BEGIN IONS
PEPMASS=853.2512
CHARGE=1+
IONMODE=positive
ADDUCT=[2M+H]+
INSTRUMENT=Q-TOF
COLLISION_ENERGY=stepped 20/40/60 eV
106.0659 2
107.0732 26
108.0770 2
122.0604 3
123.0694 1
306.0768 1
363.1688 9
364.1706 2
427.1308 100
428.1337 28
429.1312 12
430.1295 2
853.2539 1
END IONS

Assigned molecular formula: C20H21F3N2O3S. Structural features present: amide, aniline nitrogen, sulfonamide, benzene ring, piperidine, trifluoromethyl. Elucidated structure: Cc1cccc(NS(=O)(=O)c2cccc(C(=O)N3CCCC(C(F)(F)F)C3)c2)c1.
